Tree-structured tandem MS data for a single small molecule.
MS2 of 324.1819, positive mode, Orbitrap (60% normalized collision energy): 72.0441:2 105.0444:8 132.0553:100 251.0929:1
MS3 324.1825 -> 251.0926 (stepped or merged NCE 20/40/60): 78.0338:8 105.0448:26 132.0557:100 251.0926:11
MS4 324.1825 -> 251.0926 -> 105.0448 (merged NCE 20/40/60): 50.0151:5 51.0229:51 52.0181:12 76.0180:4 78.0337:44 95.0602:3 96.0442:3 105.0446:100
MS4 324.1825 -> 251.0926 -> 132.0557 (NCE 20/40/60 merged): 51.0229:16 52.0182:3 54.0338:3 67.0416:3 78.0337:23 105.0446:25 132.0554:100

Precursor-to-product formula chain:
C18H22N5O+ -(C4H11N)-> C14H11N4O+ -(C7H5NO)-> C7H6N3+
adduct	[M+H]+
formula	C18H21N5O
smiles	CCN(CC)C(=O)c1ccc(NCc2cnc3ccnn3c2)cc1
